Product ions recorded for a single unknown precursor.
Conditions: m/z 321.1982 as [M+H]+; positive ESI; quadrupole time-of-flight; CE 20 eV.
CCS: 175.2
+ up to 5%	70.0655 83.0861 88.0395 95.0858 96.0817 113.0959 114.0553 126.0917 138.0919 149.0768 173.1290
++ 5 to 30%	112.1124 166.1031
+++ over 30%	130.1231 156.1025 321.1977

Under [M+H]+, neutral M equals 321.1982 - 1.0073 = 320.1909 Da.
formula_candidates=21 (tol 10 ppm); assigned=C18H25FN2O2; error=+2.9 ppm; rdbe=7
Fragments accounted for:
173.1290 C8H17N2O2+, loss of C10H9F
166.1031 C10H13FN+, loss of C8H13NO2
156.1025 C8H14NO2+, loss of C10H12FN
130.1231 C7H16NO+, loss of C11H10FNO
112.1124 C7H14N+, loss of C11H12FNO2
Proposed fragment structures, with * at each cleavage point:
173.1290 *NC(=O)N1CCC(C)(CO)CC1
166.1031 *NCC1(c2ccccc2F)CC1
156.1025 *C(=O)N1CCC(C)(CO)CC1
130.1231 *N1CCC(C)(CO)CC1
What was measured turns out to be CC1(CO)CCN(C(=O)NCC2(c3ccccc3F)CC2)CC1, i.e. C18H25FN2O2.
